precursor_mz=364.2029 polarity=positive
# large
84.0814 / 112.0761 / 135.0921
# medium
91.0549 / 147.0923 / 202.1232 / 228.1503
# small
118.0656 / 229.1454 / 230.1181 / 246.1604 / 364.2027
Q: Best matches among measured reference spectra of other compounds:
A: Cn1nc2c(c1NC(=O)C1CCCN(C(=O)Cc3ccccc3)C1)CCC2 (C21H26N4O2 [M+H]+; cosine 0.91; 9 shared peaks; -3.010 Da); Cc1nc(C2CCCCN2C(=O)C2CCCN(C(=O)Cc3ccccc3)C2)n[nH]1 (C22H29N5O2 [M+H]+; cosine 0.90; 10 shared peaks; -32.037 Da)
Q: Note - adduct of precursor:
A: [M+H]+
Q: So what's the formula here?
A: C22H25N3O2
Q: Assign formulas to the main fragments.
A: 228.1503 C14H18N3+; 202.1232 C13H16NO+; 135.0921 C8H11N2+; 112.0761 C6H10NO+; 84.0814 C5H10N+
Q: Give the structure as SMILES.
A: O=C(Nc1cc2c(cn1)CCC2)C1CCCN(C(=O)Cc2ccccc2)C1
Q: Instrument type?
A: Bruker timsTOF Pro 2
Q: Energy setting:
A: 40 eV
Q: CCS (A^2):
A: 182.7
